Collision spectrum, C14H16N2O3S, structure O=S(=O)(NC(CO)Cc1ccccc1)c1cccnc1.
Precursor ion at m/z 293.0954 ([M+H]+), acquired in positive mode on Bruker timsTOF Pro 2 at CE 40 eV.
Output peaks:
mz <- c(161.0189, 159.0228, 133.0656, 105.0702, 96.0446, 91.0544, 79.0416, 78.0339)
intensity <- c(6, 100, 4, 5, 16, 26, 31, 10)
